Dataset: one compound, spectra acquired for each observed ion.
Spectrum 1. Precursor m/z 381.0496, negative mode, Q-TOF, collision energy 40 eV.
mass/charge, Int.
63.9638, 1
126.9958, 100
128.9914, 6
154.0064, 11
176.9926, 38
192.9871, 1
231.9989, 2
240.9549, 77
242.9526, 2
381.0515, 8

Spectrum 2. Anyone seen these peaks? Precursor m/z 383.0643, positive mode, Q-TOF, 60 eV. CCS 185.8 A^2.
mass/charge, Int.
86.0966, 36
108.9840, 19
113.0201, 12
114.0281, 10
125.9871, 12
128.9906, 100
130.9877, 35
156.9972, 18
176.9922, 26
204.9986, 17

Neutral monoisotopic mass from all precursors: 382.0569 from 381.0496 as [M-H]-; 382.0570 from 383.0643 as [M+H]+.
Formula: C14H17ClF2N2O4S
Fragments: from the [M+H]+ precursor, 128.9906 C6H3ClF+; 114.0281 C6H4F2+; 113.0201 C6H3F2+; 108.9840 C6H2Cl+; 86.0966 C5H12N+
Name: 3-chloro-4-(difluoromethoxy)-N-[2-oxo-2-(piperidin-1-yl)ethyl]benzene-1-sulfonamide
Smiles: O=C(CNS(=O)(=O)c1ccc(OC(F)F)c(Cl)c1)N1CCCCC1
